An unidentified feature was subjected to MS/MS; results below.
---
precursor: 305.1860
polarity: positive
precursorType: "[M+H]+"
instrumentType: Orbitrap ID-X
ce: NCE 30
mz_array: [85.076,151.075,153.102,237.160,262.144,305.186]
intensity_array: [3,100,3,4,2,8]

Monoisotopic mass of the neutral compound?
304.1787
Assigned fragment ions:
237.160 C13H21N2O2+; 153.102 C8H13N2O+; 151.075 C9H11O2+
Calculated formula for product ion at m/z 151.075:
C9H11O2+
Q: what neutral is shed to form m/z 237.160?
C4H4O
State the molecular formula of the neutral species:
C17H24N2O3
Degrees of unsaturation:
7
Functional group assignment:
amide, methoxy, tertiary amine, benzene ring, piperazine
Annotated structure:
COc1cc(CN2CCN(C(=O)C3CC3)CC2)cc(OC)c1
